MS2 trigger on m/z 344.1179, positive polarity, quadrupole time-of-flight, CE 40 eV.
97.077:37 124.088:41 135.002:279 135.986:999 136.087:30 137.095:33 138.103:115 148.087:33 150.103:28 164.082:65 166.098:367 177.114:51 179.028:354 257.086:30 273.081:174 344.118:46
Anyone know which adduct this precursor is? [M+H]+. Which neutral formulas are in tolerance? C16H14F5N3 (-0.5 ppm), C16H17N5O2S (+1.0 ppm), C21H14FN3O (-4.3 ppm), C10H19F2N5O4S (-5.7 ppm), C16H14FN5O3 (+7.4 ppm); 70 CHNOPSFCl formulas within 10 ppm. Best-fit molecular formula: C16H17N5O2S. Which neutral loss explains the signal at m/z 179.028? C8H11N3O. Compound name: 2-{2-[2-(dimethylamino)pyrimidin-4-yl]morpholine-4-carbonyl}thiophene-3-carbonitrile. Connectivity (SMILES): CN(C)c1nccc(C2CN(C(=O)c3sccc3C#N)CCO2)n1.
